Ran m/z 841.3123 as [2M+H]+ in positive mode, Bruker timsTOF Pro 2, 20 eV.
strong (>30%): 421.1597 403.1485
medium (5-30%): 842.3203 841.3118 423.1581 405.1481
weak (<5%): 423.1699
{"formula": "C21H25FN2O4S", "fragments": "403.1485 C21H24FN2O3S+", "smiles": "CN(C)C(=O)c1cccc(S(=O)(=O)N2CCC(O)(Cc3cccc(F)c3)CC2)c1"}
